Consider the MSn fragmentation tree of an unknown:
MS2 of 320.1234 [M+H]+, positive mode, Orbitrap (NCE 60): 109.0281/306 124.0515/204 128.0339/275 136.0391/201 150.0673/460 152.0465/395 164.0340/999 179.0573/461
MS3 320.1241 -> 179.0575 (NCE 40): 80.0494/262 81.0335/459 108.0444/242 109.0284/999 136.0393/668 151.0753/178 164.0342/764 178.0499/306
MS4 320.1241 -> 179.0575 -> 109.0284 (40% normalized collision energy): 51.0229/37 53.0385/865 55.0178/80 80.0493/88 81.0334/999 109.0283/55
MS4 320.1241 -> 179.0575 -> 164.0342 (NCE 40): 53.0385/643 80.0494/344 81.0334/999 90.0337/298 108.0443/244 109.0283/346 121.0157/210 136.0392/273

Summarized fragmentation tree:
C15H18N3O5+ -(C6H9N2O2)-> C9H9NO3+ -(CH3)-> C8H6NO3+
FORMULA: C15H17N3O5
SMILES: COc1cc(OC)c(OC)cc1C=NNC(=O)c1cc(C)on1
